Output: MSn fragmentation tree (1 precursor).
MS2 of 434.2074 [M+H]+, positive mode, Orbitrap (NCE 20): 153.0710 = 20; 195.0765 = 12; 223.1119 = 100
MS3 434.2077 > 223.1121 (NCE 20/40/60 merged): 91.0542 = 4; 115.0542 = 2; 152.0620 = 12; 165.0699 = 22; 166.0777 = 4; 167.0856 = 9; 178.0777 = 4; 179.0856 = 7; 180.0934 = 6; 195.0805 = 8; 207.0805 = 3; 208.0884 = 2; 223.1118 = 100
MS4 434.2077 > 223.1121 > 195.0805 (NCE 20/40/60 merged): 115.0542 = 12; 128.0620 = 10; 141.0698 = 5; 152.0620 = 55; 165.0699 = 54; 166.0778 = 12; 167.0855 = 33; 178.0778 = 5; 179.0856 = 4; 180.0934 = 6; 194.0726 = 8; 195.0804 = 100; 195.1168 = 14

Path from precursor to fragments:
C25H28N3O4+ -(C9H13N3O3)-> C16H15O+ -(C2H4)-> C14H11O+
{"formula": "C25H27N3O4", "smiles": "C1CC2(CCC1C(=O)NCc1ccc(-c3ccc4c(c3)CC(C)O4)cc1)NC(=O)NC2=O"}
